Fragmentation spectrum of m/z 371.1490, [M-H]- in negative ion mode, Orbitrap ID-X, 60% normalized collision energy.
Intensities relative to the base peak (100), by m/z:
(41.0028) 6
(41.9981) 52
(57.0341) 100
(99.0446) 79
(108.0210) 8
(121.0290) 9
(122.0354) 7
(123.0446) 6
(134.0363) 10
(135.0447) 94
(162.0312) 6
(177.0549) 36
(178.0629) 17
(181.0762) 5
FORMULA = C21H24O6
CLASS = Phenylpropanoids and polyketides > Diarylheptanoids > Linear diarylheptanoids
SMILES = COc1cc(CCC(=O)CC(=O)CCc2ccc(O)c(OC)c2)ccc1O
NAME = Tetrahydrocurcumin
